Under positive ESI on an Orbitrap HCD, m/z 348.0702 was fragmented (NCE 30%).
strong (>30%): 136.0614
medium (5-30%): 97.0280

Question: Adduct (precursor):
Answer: [M+H]+
Question: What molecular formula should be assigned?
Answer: C10H14N5O7P
Question: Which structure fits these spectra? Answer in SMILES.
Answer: Nc1ncnc2c1ncn2C1OC(COP(=O)(O)O)C(O)C1O
Question: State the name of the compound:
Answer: 5'-adenylic acid
